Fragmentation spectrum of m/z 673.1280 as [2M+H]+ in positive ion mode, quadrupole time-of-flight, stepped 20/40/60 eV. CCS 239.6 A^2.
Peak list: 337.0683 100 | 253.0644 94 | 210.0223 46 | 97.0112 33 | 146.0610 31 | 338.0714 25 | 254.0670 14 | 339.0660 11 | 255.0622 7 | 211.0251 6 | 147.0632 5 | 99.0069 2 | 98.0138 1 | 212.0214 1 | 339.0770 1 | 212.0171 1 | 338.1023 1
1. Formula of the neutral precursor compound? C15H16N2O3S2
2. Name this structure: N-methyl-1-oxo-N-[(thiophen-3-yl)methyl]-1,2,3,4-tetrahydroisoquinoline-7-sulfonamide
3. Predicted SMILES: s1ccc(CN(C)S(=O)(=O)c2ccc3c(c2)C(=O)NCC3)c1
